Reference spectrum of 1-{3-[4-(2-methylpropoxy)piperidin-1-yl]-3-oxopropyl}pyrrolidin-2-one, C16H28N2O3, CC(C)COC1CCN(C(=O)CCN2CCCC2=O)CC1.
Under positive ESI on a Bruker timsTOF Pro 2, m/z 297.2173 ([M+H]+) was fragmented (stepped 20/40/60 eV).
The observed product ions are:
(69.0346 2)  (70.0660 9)  (84.0816 4)  (98.0606 80)  (138.0920 3)  (140.0714 100)  (297.2180 18)
Collision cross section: 177.5
